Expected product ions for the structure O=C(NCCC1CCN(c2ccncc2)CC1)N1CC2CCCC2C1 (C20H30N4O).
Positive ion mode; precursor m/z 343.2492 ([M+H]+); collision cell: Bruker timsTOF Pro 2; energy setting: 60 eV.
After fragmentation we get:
m/e        int
---------------------
232.145    999
189.140    171
107.062    146
147.092    54
175.124    51
121.077    35
133.078    34
161.108    32
80.050     25
120.069    25
